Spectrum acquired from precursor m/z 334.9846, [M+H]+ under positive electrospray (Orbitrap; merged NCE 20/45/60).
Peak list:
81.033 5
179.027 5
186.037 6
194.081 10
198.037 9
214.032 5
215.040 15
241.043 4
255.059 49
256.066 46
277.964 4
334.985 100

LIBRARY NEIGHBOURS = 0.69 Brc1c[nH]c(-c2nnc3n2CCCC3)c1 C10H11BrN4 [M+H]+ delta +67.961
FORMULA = C14H11BrN2OS
FRAGMENTS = 256.066 C14H12N2OS+; 255.059 C14H11N2OS+; 241.043 C13H9N2OS+; 179.027 C8H7N2OS+
NEUTRAL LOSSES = Br (a bromine radical) to 256.066, BrH (hydrogen bromide) to 255.059
SMILES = Cc1sc2ncn(C)c(=O)c2c1-c1ccc(Br)cc1
NAME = 5-(4-bromophenyl)-3,6-dimethylthieno[2,3-d]pyrimidin-4(3H)-one
